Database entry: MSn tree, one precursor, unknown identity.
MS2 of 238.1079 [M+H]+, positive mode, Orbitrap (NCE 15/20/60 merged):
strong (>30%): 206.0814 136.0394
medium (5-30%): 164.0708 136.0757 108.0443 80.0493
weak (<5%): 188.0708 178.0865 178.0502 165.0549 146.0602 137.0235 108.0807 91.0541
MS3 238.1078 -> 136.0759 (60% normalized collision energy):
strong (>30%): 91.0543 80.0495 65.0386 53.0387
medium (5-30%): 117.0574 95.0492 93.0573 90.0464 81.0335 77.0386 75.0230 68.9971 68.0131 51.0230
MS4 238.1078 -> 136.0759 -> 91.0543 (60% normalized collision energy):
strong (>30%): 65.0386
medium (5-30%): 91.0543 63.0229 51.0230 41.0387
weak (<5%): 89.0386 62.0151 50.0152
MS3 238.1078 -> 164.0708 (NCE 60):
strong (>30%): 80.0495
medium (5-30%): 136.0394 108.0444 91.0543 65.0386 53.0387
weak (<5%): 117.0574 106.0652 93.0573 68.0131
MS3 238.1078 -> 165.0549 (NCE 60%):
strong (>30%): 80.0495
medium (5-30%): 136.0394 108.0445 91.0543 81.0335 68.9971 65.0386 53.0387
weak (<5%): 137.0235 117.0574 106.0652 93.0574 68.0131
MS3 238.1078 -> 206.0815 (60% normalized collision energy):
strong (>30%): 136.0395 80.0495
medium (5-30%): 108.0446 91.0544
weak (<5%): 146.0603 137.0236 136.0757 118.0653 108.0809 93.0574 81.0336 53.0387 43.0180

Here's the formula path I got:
C12H16NO4+ -(C4H6O3)-> C8H10NO+ -(CH3NO)-> C7H7+
C12H16NO4+ -(C3H6O2)-> C9H10NO2+
C12H16NO4+ -(C3H7NO)-> C9H9O3+
C12H16NO4+ -(CH4O)-> C11H12NO3+
Based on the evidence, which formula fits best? C12H15NO4
Chemotaxonomic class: Benzene and substituted derivatives / Benzoic acids and derivatives
Any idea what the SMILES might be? CCOc1cc(NC(C)=O)ccc1C(=O)OC
What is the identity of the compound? Ethopabate
